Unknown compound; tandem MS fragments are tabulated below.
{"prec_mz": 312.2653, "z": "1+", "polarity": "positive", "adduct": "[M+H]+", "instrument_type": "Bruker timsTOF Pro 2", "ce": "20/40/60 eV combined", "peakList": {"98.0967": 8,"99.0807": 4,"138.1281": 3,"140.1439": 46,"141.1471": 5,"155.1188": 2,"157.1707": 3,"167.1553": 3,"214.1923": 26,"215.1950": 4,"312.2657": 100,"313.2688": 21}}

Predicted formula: C17H33N3O2. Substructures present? amide; tertiary amine; piperidine. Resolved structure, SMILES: CCCN1CCC(CNC(=O)CNC(=O)CC(C)(C)C)CC1. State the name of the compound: 3,3-dimethyl-N-({[(1-propylpiperidin-4-yl)methyl]carbamoyl}methyl)butanamide.
